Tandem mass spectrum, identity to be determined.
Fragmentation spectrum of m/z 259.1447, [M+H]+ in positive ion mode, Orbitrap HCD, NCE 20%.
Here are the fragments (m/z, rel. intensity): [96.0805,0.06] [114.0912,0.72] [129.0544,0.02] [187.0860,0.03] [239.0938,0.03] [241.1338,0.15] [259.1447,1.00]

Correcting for [M+H]+, the parent compound comes out at 259.1447 - 1.0073 = 258.1374 Da.
Within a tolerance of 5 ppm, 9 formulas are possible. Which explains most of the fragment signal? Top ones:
C6H20FN6O2P +1.9 ppm, 92%
C12H19FN2O3 -2.1 ppm, 95%
C15H18N2O2 +2.3 ppm, 95%
Tie-break: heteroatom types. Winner C15H18N2O2 (+2.3 ppm, RDBE 8); runner-up C12H19FN2O3 needs more element kinds.
Working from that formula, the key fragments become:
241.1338 C15H17N2O+, loss of water (H2O)
114.0912 C6H12NO+, loss of C9H7NO
96.0805 C6H10N+, loss of C9H9NO2
These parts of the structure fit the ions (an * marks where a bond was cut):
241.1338 *C1CCN(Cc2cc(-c3ccccc3)on2)CC1
114.0912 *CN1CCC(O)CC1
96.0805 *CN1CCC(*)CC1
The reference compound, OC1CCN(Cc2cc(-c3ccccc3)on2)CC1, has the formula C15H18N2O2.
